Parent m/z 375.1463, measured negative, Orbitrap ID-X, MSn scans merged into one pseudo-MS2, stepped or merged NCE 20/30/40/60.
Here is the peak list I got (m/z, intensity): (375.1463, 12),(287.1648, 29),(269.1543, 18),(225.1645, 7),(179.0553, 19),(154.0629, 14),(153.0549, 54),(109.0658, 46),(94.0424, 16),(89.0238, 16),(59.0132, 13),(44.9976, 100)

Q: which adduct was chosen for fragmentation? [M-H]-. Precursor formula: C20H23O7-. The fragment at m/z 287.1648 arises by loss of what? C2O4. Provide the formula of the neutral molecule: C20H24O7. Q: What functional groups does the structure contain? carboxylic acid; lactone; alcohol. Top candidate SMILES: CC(=CC=CC1(C)OC(=O)C23CC=C(C(=O)O)CCC2(O)C1CC3)C(=O)O. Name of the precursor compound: Demethoxydeacetoxypseudolaric acid b.
